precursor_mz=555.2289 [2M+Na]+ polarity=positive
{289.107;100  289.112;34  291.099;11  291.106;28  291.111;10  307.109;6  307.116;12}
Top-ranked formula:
C14H19ClN2O
Assigned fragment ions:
289.107 C14H19ClN2NaO+
MS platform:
Bruker timsTOF Pro 2
Which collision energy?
20 eV
CCS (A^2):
245.5
